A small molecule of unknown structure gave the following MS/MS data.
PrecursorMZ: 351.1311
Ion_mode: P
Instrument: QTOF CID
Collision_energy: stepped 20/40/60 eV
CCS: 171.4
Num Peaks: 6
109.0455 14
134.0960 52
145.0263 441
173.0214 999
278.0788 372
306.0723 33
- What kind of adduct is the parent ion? [M+H]+
- Detected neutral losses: C2H7N (dimethylamine or ethylamine) to 306.0723
- Which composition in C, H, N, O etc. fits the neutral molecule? C18H17F3N2O2
- RDBE: 10
- Which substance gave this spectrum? N,N-dimethyl-2-phenyl-2-{[2-(trifluoromethyl)phenyl]formamido}acetamide
- SMILES: CN(C)C(=O)C(NC(=O)c1ccccc1C(F)(F)F)c1ccccc1
